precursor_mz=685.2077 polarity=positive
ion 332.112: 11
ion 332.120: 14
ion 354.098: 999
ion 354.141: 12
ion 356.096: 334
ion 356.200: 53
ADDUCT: [2M+Na]+
FORMULA: C17H18ClN3O2
INSTRUMENT: Bruker timsTOF Pro 2
COLLISION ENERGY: 20 eV
CCS: 254.5
